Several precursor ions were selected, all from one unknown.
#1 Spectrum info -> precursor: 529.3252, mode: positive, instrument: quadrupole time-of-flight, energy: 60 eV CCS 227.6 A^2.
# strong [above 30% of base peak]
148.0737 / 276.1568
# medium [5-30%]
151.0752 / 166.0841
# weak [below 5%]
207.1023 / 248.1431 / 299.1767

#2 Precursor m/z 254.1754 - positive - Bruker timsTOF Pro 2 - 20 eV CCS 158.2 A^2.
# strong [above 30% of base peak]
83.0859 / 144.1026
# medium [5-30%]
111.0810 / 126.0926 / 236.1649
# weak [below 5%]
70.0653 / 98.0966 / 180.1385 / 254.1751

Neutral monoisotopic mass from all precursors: 253.1680 from 529.3252 as [2M+Na]+, 253.1681 from 254.1754 as [M+H]+.
Formula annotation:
C14H23NO3
Key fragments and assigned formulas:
from the [M+H]+ precursor, 236.1649 C14H22NO2+, 144.1026 C7H14NO2+, 126.0926 C7H12NO+, 111.0810 C7H11O+, 83.0859 C6H11+
Elucidated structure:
CC(CN(C(=O)C1CCCCC1)C1CC1)C(=O)O
